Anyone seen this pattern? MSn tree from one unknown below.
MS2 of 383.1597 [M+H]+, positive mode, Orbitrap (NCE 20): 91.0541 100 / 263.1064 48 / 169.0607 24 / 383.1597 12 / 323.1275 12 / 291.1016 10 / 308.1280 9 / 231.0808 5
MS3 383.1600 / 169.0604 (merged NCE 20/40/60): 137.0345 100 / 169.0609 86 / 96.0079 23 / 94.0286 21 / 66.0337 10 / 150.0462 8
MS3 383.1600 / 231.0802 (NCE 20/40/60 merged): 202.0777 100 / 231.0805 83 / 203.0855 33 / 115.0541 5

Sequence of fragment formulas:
C21H23N2O5+, minus C14H14O2 gives C7H9N2O3+
formula: C21H22N2O5
name: methyl 4-[4-(benzyloxy)-3-methoxyphenyl]-6-methyl-2-oxo-1,2,3,4-tetrahydropyrimidine-5-carboxylate
smiles: c1cccc(COc2ccc(C3NC(=O)NC(C)=C3C(=O)OC)cc2OC)c1
